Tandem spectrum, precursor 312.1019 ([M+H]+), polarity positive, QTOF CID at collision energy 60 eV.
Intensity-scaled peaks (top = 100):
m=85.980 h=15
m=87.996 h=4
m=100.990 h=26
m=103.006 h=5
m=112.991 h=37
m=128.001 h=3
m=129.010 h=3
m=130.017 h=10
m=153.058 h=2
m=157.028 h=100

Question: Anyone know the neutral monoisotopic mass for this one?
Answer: 311.0938
Question: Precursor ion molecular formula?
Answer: C16H15ClN5+
Question: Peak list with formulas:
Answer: 157.028 C5H6ClN4+, 130.017 C4H5ClN3+, 129.010 C4H4ClN3+, 128.001 C4H3ClN3+, 112.991 C4H2ClN2+
Question: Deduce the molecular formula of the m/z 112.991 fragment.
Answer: C4H2ClN2+
Question: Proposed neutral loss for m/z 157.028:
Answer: C11H9N
Question: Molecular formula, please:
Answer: C16H14ClN5
Question: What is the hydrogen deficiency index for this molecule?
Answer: 12
Question: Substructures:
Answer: aniline nitrogen, nitrile, benzene ring, pyrimidine, aryl chloride
Question: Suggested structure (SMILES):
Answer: N#Cc1ccc(C2=CCN(c3ncnc(N)c3Cl)CC2)cc1
